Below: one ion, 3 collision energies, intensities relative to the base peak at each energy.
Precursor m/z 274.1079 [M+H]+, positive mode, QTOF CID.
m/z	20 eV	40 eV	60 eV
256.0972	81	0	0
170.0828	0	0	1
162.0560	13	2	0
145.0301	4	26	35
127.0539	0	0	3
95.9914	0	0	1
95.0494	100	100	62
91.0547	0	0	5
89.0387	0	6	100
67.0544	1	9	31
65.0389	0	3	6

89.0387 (C7H5+) becomes the base peak at high energy, while 95.0494 (C6H7O+) holds that role at low energy.
Q: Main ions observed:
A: 256.0972 C15H14NO3+; 162.0560 C9H8NO2+; 145.0301 C9H5O2+; 95.0494 C6H7O+; 89.0387 C7H5+; 67.0544 C5H7+
Q: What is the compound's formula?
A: C15H15NO4
Q: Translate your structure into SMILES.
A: O=C(NC1CCCC1C(=O)O)c1cc2ccccc2o1
Q: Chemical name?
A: (1R,2S)-2-(1-benzofuran-2-amido)cyclopentane-1-carboxylic acid
